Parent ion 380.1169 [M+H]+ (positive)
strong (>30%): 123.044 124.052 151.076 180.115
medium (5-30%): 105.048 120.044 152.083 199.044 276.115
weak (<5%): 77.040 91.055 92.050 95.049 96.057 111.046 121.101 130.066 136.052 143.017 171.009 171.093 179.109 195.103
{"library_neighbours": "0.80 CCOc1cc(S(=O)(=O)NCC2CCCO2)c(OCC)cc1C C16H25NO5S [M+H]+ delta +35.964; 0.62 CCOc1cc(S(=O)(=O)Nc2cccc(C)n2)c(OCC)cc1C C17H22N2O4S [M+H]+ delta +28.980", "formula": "C18H21NO6S", "smiles": "CCOc1cc(S(=O)(=O)Nc2cccc(C(=O)O)c2)c(OCC)cc1C", "instrument": "Bruker timsTOF Pro 2", "collision_energy": "20/40/60 eV combined", "ccs": "197.4"}
